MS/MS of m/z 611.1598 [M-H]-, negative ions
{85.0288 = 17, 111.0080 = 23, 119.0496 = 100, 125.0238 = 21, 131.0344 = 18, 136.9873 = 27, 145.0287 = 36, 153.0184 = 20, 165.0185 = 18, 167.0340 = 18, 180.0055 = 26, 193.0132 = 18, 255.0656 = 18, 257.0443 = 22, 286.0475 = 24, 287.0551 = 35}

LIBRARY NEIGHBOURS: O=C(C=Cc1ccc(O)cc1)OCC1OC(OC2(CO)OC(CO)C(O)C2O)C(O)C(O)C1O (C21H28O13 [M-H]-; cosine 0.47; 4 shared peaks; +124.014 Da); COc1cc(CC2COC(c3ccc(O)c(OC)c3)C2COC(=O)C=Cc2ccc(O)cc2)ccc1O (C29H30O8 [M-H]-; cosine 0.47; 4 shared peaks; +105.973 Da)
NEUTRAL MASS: 612.1690
CANDIDATE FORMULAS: C28H38ClF4O2PS2 (-0.8 ppm), C27H28F4N4O6S (+0.8 ppm), C27H32O16 (-3.2 ppm), C25H32Cl2FN8O3P (-4.1 ppm); 487 CHNOPSFCl formulas within 5 ppm
FORMULA: C27H32O16
NP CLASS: Shikimates and Phenylpropanoids; Flavonoids
SMILES: O=C1C(=C(O)C=Cc2ccc(O)cc2)C(O)=C(C2OC(CO)C(O)C(O)C2O)C(=O)C1(O)C1OC(CO)C(O)C(O)C1O
NAME: Hydroxysafflor Yellow A
MAIN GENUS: Carthamus
INSTRUMENT: Orbitrap ID-X
COLLISION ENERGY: NCE 60%
